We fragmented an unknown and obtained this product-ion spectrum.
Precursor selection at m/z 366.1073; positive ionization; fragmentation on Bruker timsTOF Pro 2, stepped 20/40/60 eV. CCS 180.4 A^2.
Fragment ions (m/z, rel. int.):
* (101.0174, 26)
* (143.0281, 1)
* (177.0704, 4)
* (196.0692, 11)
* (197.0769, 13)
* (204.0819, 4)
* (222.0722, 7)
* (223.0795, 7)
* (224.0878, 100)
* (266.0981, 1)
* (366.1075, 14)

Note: [M+H]+ assumed; M = 366.1073 - 1.0073 = 365.1000 Da.
115 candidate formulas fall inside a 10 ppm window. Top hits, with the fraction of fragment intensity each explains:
C20H16FN3OS +0.6 ppm, 100%
C9H21F2N5O4S2 -0.8 ppm, 100%
C13H24N3O3PS2 +1.0 ppm, 100%
C11H19N5O7S -1.4 ppm, 100%
Same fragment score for C20H16FN3OS and C11H19N5O7S; reported formula C20H16FN3OS (error +0.6 ppm, RDBE 14).
Diagnostic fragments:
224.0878 C15H11FN+, loss of C5H6N2OS
223.0795 C15H10FN+, loss of C5H7N2OS
222.0722 C15H9FN+, loss of C5H8N2OS
177.0704 C14H9+, loss of C6H8FN3OS
101.0174 C3H5N2S+, loss of C17H12FNO
Possible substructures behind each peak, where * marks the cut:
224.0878 *Cc1c(-c2ccc(F)cc2)[nH]c2ccccc12
223.0795 *Cc1c(-c2ccc(F)cc2)[nH]c2ccccc12
222.0722 *Cc1c(-c2ccc(F)cc2)[nH]c2ccccc12
101.0174 *Nc1nccs1
The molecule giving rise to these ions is O=C(CCc1c(-c2ccc(F)cc2)[nH]c2ccccc12)Nc1nccs1 (C20H16FN3OS).
